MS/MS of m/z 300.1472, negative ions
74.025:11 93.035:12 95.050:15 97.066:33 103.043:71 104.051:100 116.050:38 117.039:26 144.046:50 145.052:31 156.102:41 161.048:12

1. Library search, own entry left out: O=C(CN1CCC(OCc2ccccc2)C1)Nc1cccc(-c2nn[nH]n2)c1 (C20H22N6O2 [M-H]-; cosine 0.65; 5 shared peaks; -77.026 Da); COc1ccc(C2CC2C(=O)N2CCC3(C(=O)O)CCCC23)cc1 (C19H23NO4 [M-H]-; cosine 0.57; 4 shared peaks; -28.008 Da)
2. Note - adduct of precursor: [M-H]-
3. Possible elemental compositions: C12H20FN5O3 (-1.8 ppm), C15H19N5O2 (+2.0 ppm), C8H24FN7S2 (+8.7 ppm); 22 CHNOPSFCl formulas within 10 ppm
4. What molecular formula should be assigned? C15H19N5O2
5. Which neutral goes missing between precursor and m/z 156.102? C7H4N4
6. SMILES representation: O=C(COC1CCCCC1)Nc1cccc(-c2nnn[nH]2)c1
7. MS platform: Bruker timsTOF Pro 2
8. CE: 40 eV
9. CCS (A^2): 183.2
